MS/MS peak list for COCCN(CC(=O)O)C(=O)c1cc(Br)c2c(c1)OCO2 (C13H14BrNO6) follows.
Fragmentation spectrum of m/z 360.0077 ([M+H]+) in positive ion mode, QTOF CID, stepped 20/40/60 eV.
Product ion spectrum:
226.9343; 100 | 198.9396; 28 | 142.9498; 22 | 327.9825; 11
